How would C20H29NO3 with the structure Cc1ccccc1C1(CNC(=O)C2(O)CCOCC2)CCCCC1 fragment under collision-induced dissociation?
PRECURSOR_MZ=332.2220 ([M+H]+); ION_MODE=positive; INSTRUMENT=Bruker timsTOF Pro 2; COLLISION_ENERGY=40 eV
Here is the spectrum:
77.0395 [3]
95.0863 [8]
98.0607 [62]
103.0550 [3]
105.0704 [100]
112.1126 [5]
192.1396 [5]
284.2029 [5]
